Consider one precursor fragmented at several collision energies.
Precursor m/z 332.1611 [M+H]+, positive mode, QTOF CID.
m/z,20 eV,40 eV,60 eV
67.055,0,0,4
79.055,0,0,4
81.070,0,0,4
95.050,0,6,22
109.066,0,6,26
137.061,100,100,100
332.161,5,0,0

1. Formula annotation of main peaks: 137.061 C8H9O2+; 109.066 C7H9O+; 95.050 C6H7O+
2. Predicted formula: C17H21N3O4
3. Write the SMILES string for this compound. Cc1oc(C)c(C(=O)N2CCC(n3cc(C(=O)O)cn3)CC2)c1C
